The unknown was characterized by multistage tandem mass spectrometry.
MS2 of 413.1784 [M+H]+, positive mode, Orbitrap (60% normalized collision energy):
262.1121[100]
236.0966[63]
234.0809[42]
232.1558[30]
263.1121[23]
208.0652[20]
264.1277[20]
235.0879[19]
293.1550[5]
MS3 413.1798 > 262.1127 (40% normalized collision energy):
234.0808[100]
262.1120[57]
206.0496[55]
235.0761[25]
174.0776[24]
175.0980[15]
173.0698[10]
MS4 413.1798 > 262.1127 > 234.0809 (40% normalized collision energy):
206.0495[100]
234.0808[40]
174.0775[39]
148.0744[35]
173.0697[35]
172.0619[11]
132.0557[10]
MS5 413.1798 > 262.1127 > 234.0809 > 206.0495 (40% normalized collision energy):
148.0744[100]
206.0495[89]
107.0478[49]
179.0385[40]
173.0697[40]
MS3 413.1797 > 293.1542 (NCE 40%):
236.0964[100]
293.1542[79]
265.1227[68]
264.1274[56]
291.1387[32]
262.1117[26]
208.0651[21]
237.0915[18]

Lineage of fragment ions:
C17H29N6O2S2+ -(C5H13NO2S)-> C12H16N5S+ -(C2H4)-> C10H12N5S+ -(C2H4)-> C8H8N5S+
C17H29N6O2S2+ -(C4H8O2S)-> C13H21N6S+
{"formula": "C17H28N6O2S2", "class": "Organosulfur compounds > Thioethers > Aryl thioethers", "smiles": "CCCCS(=O)(=O)N1CCc2c(c(-c3nnc(SCC)n3CC)nn2C)C1"}
